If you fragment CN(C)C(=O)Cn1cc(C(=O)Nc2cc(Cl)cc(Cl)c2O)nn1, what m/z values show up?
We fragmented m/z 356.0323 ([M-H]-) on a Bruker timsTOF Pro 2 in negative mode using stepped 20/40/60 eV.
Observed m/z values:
199.9672	999
241.9654	588
356.0317	236
175.9676	231
201.9468	210
174.9598	147
185.9521	115
282.9680	46
254.9732	46
65.9989	21
